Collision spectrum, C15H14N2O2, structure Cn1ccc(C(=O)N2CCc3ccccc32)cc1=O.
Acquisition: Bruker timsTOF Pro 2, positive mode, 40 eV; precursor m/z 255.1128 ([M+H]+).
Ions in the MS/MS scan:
#m/e | abundance
78.0343 | 2
80.0500 | 14
108.0451 | 8
109.0528 | 100
118.0655 | 17
119.0729 | 10
128.0490 | 3
136.0397 | 10
186.0917 | 4
227.1185 | 2
255.1133 | 4
Collision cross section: 159.7
